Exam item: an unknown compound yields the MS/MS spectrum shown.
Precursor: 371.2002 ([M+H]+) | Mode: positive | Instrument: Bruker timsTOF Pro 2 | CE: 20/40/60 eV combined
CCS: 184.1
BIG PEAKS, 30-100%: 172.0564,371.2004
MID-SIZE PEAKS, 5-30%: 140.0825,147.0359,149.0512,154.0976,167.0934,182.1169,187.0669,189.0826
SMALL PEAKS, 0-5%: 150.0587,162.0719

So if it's [M+H]+, the molecule itself is 371.2002 - 1.0073 = 370.1929 Da.
Mass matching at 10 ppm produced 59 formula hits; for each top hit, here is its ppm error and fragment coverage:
C16H24F2N6O2 +0.1 ppm, 68%
C18H30N2O4S +0.8 ppm, 75%
C11H30N8O2S2 -1.1 ppm, 75%
C13H31ClN6O2S +3.1 ppm, 84%
C19H23FN6O +3.2 ppm, 100%
Fragment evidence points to C19H23FN6O; deviation +3.2 ppm, 11 rings plus double bonds.
Can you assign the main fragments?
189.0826 C11H10FN2+, loss of C8H14N4O
187.0669 C11H8FN2+, loss of C8H16N4O
182.1169 C8H14N4O+, loss of C11H10FN2
172.0564 C11H7FN+, loss of C8H17N5O
167.0934 C7H11N4O+, loss of C12H13FN2
149.0512 C8H6FN2+, loss of C11H18N4O
147.0359 C8H4FN2+, loss of C11H20N4O
Fragment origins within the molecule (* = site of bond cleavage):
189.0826 *C1CCN(c2cccc(F)c2C#N)C1
187.0669 *C1CCN(c2cccc(F)c2C#N)C1
182.1169 *N(C)Cc1cc(=O)[nH]c(N(C)C)n1
With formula C19H23FN6O, the structure that explains the spectrum is CN(C)c1nc(CN(C)C2CCN(c3cccc(F)c3C#N)C2)cc(=O)[nH]1.
